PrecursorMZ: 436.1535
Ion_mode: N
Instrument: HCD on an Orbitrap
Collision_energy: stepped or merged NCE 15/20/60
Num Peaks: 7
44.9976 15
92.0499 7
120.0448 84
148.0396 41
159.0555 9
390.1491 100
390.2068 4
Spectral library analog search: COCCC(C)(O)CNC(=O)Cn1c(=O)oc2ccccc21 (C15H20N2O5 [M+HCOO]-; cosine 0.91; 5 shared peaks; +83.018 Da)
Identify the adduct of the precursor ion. [M+HCOO]-
Deduce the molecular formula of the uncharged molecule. C19H25N3O4S
Major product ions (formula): 390.1491 C19H24N3O4S-, 159.0555 C9H7N2O-, 148.0396 C8H6NO2-, 120.0448 C7H6NO-, 92.0499 C6H6N-
What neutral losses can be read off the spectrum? CH2O2 (formic acid from the adduct) to 390.1491
Proposed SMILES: O=C(Cn1c(=O)oc2ccccc21)NCC1(N2CCOCC2)CCSCC1
